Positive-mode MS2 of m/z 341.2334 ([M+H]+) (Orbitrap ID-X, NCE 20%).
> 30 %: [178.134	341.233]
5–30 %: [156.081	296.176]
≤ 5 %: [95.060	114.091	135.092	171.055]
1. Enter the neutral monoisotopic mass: 340.2263
2. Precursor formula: C20H29N4O+
3. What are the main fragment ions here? 296.176 C18H22N3O+; 178.134 C10H16N3+; 156.081 C11H10N+; 114.091 C6H12NO+
4. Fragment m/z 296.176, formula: C18H22N3O+
5. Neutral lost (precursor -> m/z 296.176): C2H7N
6. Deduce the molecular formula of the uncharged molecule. C20H28N4O
7. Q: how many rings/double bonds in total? 9
8. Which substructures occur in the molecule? amide; tertiary amine; benzene ring; pyrrolidine; pyrazole
9. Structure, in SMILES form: CC(C)c1ccccc1NC(=O)CN1CCC(Cc2cnn(C)c2)C1
